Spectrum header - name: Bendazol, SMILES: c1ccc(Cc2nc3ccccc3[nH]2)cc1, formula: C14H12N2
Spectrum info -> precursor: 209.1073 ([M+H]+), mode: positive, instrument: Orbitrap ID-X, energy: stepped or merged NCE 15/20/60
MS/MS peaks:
[209.1075, 1.00] [C14H13N2+]  [131.0602, 0.43] [C8H7N2+]  [91.0539, 0.38] [C7H7+]  [104.0492, 0.08]
